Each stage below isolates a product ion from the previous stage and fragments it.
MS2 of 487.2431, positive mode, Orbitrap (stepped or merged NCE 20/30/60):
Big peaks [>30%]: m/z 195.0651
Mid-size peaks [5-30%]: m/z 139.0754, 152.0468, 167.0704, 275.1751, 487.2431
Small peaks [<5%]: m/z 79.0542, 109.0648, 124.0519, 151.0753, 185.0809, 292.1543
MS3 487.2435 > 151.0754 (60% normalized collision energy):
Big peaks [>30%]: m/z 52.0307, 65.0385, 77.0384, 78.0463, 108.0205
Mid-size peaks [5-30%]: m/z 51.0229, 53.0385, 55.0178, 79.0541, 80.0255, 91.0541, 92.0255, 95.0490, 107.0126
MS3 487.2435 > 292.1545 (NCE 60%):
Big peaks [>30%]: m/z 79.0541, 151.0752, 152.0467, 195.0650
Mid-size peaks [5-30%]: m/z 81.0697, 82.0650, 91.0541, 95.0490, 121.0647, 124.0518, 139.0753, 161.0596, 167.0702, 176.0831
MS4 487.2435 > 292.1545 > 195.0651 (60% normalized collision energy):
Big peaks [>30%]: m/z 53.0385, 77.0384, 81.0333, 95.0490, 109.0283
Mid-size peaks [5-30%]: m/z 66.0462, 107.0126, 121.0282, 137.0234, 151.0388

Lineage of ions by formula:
C26H35N2O7+ -(C17H24N2O5)-> C9H11O2+
C26H35N2O7+ -(C10H13NO3)-> C16H22NO4+ -(C6H11N)-> C10H11O4+
Which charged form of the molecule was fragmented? [M+H]+
What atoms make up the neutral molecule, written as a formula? C26H34N2O7
SMILES: COc1cc(CNC(=O)C2(C)CCN(C(=O)c3cc(OC)c(OC)c(OC)c3)CC2)cc(OC)c1
Best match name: N-[(3,5-DIMETHOXYPHENYL)METHYL]-4-METHYL-1-(3,4,5-TRIMETHOXYBENZOYL)PIPERIDINE-4-CARBOXAMIDE
